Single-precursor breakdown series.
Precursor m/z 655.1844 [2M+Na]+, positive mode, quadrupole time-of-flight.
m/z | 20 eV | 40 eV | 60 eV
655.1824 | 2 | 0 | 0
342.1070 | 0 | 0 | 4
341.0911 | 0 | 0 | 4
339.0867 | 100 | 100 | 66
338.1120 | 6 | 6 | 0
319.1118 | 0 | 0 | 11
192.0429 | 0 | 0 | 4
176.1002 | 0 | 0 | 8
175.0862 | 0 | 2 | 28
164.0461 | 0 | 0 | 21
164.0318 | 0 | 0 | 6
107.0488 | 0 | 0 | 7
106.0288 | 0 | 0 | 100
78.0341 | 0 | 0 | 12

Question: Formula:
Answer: C15H13FN4O3
Question: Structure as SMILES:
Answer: Cc1ccc(NC(=O)Cn2c(=O)c(C#N)cn(C)c2=O)c(F)c1
Question: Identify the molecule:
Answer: 2-(5-cyano-3-methyl-2,6-dioxo-1,2,3,6-tetrahydropyrimidin-1-yl)-N-(2-fluoro-4-methylphenyl)acetamide
